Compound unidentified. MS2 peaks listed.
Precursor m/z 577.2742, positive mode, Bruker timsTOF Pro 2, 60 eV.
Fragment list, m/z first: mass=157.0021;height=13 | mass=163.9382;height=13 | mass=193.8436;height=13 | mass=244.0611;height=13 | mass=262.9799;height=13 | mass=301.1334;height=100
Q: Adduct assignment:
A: [2M+Na]+
Q: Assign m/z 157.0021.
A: C8HN2O2+
Q: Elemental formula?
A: C14H19N3O3
Q: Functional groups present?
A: amide, pyridine
Q: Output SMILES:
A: CC(=O)Nc1cccnc1NC(=O)C1CCCOCC1
